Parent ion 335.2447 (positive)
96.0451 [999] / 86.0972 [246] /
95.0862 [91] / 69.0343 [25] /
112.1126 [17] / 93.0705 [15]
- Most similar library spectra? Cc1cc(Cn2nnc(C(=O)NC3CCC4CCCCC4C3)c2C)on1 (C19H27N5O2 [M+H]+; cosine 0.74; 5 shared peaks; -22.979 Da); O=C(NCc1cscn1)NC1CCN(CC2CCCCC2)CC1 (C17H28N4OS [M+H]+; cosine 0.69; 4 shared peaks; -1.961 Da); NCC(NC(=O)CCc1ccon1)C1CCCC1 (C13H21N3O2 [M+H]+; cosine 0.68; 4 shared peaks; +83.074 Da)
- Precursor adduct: [M+H]+
- Anyone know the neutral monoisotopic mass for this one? 334.2369
- Which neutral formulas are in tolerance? C18H30N4O2 (+1.6 ppm), C18H38OS2 (+3.0 ppm), C18H35FO2S (+9.7 ppm); 14 CHNOPSFCl formulas within 10 ppm
- Which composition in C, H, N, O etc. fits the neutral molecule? C18H30N4O2
- Substructures: tertiary amine, urea, piperidine
- Canonical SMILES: C1CCC(CNC(=O)NCc2ncoc2C)(N2CCCCC2)CC1
- What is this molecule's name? 3-[(5-methyl-1,3-oxazol-4-yl)methyl]-1-{[1-(piperidin-1-yl)cyclohexyl]methyl}urea
- MS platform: Bruker timsTOF Pro 2
- Energy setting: 60 eV
- Collision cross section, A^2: 179.2
